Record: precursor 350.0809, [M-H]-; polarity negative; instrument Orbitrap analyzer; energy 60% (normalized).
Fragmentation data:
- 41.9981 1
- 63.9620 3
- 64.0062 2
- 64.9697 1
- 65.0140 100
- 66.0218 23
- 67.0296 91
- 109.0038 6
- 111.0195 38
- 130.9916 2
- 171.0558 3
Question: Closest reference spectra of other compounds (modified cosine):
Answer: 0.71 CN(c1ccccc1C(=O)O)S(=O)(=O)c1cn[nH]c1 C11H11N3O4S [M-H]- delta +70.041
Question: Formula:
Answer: C15H17N3O5S
Question: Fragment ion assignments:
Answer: 111.0195 C4H3N2O2-; 67.0296 C3H3N2-; 65.0140 C3HN2-
Question: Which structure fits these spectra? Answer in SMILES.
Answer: COc1ccccc1CN(C1CC1)S(=O)(=O)c1[nH]ncc1C(=O)O
